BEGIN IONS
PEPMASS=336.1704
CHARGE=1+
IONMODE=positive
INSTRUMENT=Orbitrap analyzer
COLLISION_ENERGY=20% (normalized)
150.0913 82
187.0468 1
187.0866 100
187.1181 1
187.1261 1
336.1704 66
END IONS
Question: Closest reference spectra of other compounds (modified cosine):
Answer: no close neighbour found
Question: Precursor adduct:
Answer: [M+H]+
Question: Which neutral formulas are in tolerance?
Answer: C20H21N3O2 (-0.8 ppm), C12H25N5O4S (+1.2 ppm), C12H23ClFN7O (-1.6 ppm), C14H26ClF4NO (-2.3 ppm); 18 CHNOPSFCl formulas within 5 ppm
Question: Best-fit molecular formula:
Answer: C20H21N3O2
Question: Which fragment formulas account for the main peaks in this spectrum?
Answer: 187.0866 C11H11N2O+, 150.0913 C9H12NO+
Question: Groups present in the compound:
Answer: lactam; benzene ring; imidazole
Question: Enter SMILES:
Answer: CCOc1ccc(N2CC(c3nc4ccc(C)cc4[nH]3)CC2=O)cc1
